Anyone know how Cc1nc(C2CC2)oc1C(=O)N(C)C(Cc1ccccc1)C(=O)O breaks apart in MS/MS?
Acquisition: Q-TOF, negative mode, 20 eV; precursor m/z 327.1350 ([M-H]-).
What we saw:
big peaks (over 30%) | 91.055 [C7H7-] 122.061 [C7H8NO-] 147.046 [C9H7O2-] 160.077 [C10H10NO-] 179.083 [C9H11N2O2-] 191.083 [C10H11N2O2-] 327.135 [C18H19N2O4-]
mid-size peaks (5 to 30%) | 165.104 [C9H13N2O-] 265.135 [C17H17N2O-] 283.145 [C17H19N2O2-]
small peaks (up to 5%) | 103.055 [C8H7-] 150.056 [C8H8NO2-]
Collision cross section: 179.7
